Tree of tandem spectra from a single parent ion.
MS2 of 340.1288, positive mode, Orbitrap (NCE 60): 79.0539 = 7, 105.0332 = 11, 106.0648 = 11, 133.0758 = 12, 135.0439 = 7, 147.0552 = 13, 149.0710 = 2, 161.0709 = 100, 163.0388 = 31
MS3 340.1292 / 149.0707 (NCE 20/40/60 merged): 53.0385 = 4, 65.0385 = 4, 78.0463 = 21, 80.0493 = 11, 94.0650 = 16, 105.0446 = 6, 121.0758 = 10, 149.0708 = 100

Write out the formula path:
C18H18N3O4+, minus C10H9NO3 gives C8H9N2O+
{"adduct": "[M+H]+", "formula": "C18H17N3O4", "smiles": "COC(=O)c1ccc(C(=O)NCc2ccc(-c3ccnn3C)o2)cc1"}
